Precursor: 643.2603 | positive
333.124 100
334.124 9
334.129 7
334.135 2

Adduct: [2M+Na]+
Formula: C15H22N2O3S
Precursor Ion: C30H44N4NaO6S2+
Instrument: Bruker timsTOF Pro 2
Collision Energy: 40 eV
Ccs: 254.6
